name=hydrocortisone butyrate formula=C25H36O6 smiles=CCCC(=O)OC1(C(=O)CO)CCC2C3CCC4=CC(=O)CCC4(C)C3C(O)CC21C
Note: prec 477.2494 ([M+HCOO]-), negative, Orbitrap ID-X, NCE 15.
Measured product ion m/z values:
44.998,1.00 <CHO2->
87.045,0.15 <C4H7O2->
343.190,0.18 <C21H27O4->
389.195,0.04 <C22H29O6->
431.242,0.04 <C25H35O6->
477.247,0.22
